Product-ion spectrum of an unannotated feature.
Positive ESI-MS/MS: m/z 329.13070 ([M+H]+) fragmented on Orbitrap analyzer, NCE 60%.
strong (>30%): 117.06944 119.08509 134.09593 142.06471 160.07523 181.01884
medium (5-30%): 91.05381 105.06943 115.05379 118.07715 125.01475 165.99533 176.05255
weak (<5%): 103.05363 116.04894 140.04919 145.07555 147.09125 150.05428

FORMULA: C18H20N2O2S
SMILES: COc1ccc(OC)c(NC(=S)N2CCc3ccccc3C2)c1
NAME: N-(2,5-dimethoxyphenyl)-3,4-dihydro-2(1H)-isoquinolinecarbothioamide
